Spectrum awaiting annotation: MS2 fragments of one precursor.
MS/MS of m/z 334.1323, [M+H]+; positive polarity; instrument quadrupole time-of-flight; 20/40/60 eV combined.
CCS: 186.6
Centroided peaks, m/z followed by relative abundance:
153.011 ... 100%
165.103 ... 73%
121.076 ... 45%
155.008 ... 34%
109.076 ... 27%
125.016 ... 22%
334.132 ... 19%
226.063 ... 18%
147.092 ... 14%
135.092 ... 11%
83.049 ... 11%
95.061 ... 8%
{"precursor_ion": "C17H21ClN3O2+", "formula": "C17H20ClN3O2", "rdbe": "9", "smiles": "c1(C2CC(NC(=O)c3ccc(C)cc3Cl)CCO2)ccnn1C"}
